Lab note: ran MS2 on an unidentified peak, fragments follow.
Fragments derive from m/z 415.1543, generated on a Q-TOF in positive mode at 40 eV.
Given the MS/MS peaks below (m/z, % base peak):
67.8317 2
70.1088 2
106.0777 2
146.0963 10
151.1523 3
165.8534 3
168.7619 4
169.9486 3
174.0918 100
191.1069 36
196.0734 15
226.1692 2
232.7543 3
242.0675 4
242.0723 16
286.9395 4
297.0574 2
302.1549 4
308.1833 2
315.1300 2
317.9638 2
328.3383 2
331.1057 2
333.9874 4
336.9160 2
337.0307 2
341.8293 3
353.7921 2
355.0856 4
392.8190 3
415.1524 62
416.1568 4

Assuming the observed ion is [M+Na]+, M is 415.1543 - 22.9892 = 392.1651 Da.
Mass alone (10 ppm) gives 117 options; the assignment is C22H21FN4O2, error +0.6 ppm, RDBE 14.
Explained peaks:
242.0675 C14H9N3Na+, loss of C8H12FNO2
196.0734 C11H11NNaO+, loss of C11H10FN3O
174.0918 C11H12NO+, loss of C11H9FN3NaO
146.0963 C10H12N+, loss of C12H9FN3NaO2
Pieces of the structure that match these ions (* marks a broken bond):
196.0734 *C(C)c1ccc2c(c1)CCC(=O)N2
174.0918 *C(C)c1ccc2c(c1)CCC(=O)N2
So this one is 1-(4-fluorophenyl)-5-methyl-N-[1-(2-oxo-1,2,3,4-tetrahydroquinolin-6-yl)ethyl]-1H-pyrazole-3-carboxamide, C22H21FN4O2, with SMILES Cc1cc(C(=O)NC(C)c2ccc3c(c2)CCC(=O)N3)nn1-c1ccc(F)cc1.
